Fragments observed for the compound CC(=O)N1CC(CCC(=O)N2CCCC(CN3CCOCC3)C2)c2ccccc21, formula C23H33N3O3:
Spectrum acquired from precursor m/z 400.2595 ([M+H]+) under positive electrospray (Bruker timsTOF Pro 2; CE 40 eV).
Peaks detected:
98.0968 0.47 | 100.0759 0.35 | 130.0656 1.00 | 172.0761 0.27 | 174.0921 0.58 | 185.1654 0.69 | 358.2496 0.33 | 400.2605 0.77
